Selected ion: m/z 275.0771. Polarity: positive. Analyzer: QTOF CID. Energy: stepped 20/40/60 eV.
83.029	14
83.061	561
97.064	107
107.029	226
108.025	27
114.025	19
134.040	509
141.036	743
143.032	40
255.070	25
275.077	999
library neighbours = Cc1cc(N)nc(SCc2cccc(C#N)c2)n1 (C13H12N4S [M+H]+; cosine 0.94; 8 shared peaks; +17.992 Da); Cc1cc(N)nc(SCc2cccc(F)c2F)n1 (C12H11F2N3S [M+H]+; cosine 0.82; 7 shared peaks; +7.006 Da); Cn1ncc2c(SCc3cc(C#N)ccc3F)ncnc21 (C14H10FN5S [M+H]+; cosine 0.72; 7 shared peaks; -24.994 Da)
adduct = [M+H]+
formula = C13H11FN4S
precursor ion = C13H12FN4S+
groups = nitrile; thioether; benzene ring; pyrimidine; aryl fluoride
smiles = Cc1cc(N)nc(SCc2cc(C#N)ccc2F)n1
